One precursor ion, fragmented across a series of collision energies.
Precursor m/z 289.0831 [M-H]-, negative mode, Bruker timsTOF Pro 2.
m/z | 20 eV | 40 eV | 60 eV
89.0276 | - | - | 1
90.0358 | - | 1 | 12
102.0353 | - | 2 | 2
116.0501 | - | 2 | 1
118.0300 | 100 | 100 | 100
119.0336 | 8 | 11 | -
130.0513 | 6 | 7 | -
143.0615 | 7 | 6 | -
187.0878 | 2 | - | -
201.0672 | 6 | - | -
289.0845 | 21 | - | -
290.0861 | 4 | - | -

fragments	118.0300 C7H4NO-; 90.0358 C6H4N-
formula	C14H14N2O5
smiles	N#Cc1ccc(OCC(=O)N2CCOC(C(=O)O)C2)cc1
name	4-[2-(4-cyanophenoxy)acetyl]morpholine-2-carboxylic acid
